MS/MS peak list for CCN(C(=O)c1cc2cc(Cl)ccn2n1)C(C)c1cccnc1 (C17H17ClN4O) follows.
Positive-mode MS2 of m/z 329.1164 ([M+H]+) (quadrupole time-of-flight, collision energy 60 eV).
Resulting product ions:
77.0401:13[C6H5+] 78.0353:22[C5H4N+] 79.0555:8 80.0505:7[C5H6N+] 93.0585:8[C6H7N+] 106.0662:100[C7H8N+] 108.0817:8[C7H10N+] 115.0300:8[C7H3N2+] 116.0380:38 121.0768:2[C7H9N2+] 123.9961:94 126.0115:6 142.0407:6 143.0485:6 151.0067:100[C7H4ClN2+] 178.0176:21[C8H5ClN3+] 179.0021:95[C8H4ClN2O+]
Collision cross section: 183.2
